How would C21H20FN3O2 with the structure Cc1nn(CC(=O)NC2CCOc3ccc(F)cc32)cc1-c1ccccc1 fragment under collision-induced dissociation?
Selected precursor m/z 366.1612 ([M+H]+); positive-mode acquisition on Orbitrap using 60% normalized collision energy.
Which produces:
55.018 22 C3H3O+
95.049 43
103.054 780 C8H7+
109.045 44 C7H6F+
123.060 999 C8H8F+
130.065 25 C9H8N+
133.045 49 C9H6F+
151.055 564 C9H8FO+
171.092 190 C11H11N2+
